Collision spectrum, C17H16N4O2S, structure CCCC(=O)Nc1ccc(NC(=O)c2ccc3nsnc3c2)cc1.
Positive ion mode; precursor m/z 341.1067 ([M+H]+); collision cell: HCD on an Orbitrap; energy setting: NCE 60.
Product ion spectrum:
41.038(31),43.054(43),71.049(28),107.060(287),108.068(42),110.060(22),135.001(59),137.016(114),153.011(46),162.996(999),253.054(40),271.065(49).
